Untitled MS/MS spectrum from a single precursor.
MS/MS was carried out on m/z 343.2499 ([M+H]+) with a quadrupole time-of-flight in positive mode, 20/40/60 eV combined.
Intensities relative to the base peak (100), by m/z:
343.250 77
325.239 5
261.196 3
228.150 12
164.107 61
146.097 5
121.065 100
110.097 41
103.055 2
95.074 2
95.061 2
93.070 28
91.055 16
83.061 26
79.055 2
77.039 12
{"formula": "C20H30N4O", "smiles": "CN(Cc1ccc(CO)cc1)CC1CCCN(C)C1c1cncn1C"}
